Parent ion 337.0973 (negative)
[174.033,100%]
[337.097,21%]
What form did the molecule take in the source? [M-H]-. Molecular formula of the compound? C14H18N4O4S. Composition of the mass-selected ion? C14H17N4O4S-. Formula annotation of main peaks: 174.033 C5H8N3O2S-. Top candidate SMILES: Cc1cnn(C)c1S(=O)(=O)NCC(Cc1ccccn1)C(=O)O. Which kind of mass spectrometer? Orbitrap ID-X. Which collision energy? NCE 20.
